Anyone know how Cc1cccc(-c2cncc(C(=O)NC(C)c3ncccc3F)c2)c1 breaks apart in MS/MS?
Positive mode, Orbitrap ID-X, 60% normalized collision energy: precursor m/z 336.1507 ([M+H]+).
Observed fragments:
213.1024 15 C13H13N2O+
186.0915 100
170.0965 29 C12H12N+
168.0808 64 C12H10N+
167.0730 99 C12H9N+
141.0697 40
124.0555 80 C7H7FN+
107.0490 57
